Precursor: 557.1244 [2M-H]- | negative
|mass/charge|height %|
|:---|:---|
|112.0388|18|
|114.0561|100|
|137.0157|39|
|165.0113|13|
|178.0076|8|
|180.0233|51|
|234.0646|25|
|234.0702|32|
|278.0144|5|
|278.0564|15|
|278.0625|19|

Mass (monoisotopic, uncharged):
279.0662
What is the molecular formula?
C14H14ClNO3
Product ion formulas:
234.0702 C13H13ClNO-; 180.0233 C9H7ClNO-; 178.0076 C9H5ClNO-; 165.0113 C9H6ClO-; 137.0157 C8H6Cl-; 114.0561 C5H8NO2-; 112.0388 C5H6NO2-
Translate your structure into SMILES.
O=C(O)C1CCN(C(=O)C2Cc3ccc(Cl)cc32)C1
Which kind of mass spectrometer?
Bruker timsTOF Pro 2
Which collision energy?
60 eV
Collision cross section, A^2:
226.3
